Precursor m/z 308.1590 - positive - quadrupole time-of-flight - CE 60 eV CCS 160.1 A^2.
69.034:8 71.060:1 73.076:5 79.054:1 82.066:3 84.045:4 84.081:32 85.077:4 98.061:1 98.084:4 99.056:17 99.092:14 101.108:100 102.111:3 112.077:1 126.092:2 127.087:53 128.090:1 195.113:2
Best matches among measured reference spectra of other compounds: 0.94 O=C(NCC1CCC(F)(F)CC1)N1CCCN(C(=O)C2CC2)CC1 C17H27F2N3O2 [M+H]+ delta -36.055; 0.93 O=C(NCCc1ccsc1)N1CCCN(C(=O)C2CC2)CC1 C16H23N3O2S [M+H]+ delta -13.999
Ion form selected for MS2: [M+H]+
neutral_monoisotopic_mass: 307.1508
Possible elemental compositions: C10H22ClN7O2 (-2.0 ppm), C13H20F3N3O2 (+3.1 ppm), C13H23F2N3OS (-4.1 ppm), C11H25N5OS2 (+5.4 ppm), C10H21N5O6 (+8.3 ppm); 20 CHNOPSFCl formulas within 10 ppm
State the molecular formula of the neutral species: C13H20F3N3O2
Proposed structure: C(CNC(=O)N1CCCN(C(=O)C2CC2)CC1)C(F)(F)F
